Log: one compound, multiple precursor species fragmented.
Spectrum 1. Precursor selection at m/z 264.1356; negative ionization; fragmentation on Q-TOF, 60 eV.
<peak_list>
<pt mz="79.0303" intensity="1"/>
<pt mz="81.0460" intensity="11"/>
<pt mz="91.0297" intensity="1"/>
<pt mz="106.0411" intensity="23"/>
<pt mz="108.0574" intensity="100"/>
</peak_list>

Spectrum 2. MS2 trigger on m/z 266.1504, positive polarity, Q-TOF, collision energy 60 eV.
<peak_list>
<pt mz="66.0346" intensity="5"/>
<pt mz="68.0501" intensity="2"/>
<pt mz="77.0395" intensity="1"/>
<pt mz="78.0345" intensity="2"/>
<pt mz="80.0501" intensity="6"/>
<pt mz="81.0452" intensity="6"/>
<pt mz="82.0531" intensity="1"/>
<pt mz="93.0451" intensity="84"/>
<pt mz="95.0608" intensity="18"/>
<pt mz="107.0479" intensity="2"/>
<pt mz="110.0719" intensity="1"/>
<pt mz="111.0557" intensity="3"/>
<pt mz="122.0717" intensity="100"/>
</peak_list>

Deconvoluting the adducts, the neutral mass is 265.1429 from 264.1356 as [M-H]-, 265.1431 from 266.1504 as [M+H]+.
Deduce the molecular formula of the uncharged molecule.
C13H19N3O3
Formula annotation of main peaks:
from the [M-H]- precursor, 108.0574 C5H6N3-; 106.0411 C5H4N3-; 81.0460 C4H5N2-
Molecular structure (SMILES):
c1nc(NCC(C(=O)O)C2CCOCC2)ncc1C
